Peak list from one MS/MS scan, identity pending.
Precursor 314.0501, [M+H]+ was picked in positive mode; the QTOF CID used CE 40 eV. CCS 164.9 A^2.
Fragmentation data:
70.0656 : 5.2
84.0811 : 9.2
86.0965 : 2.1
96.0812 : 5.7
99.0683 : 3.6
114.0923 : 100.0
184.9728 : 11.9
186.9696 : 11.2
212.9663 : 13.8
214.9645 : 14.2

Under [M+H]+, neutral M equals 314.0501 - 1.0073 = 313.0428 Da.
The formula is C12H16BrN3O2 (+0.7 ppm, RDBE 6).
With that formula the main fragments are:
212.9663 C7H6BrN2O+, loss of C5H11NO
184.9728 C6H6BrN2+, loss of C6H11NO2
114.0923 C6H12NO+, loss of C6H5BrN2O
99.0683 C5H9NO+, loss of C7H8BrN2O
96.0812 C6H10N+, loss of C6H7BrN2O2
84.0811 C5H10N+, loss of C7H7BrN2O2
70.0656 C4H8N+, loss of C8H9BrN2O2
Record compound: N-(5-bromopyridin-2-yl)-2-(2-methylmorpholin-4-yl)acetamide [C12H16BrN3O2] CC1CN(CC(=O)Nc2ccc(Br)cn2)CCO1
